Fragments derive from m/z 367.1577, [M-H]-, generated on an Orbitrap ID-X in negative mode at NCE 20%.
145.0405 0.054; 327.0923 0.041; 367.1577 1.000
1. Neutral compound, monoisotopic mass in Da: 368.1649
2. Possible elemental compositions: C20H21FN4O2 (+0.3 ppm), C16H26F2O7 (+0.9 ppm), C22H25ClN2O (-1.5 ppm), C17H27F3O3S (+4.6 ppm); 36 CHNOPSFCl formulas within 5 ppm
3. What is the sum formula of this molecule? C20H21FN4O2
4. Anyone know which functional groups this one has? amide, benzene ring, piperidine, furan, aryl fluoride
5. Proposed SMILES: Cc1c(C(=O)N2CCCC(c3n[nH]c(C4CC4)n3)C2)oc2ccc(F)cc12
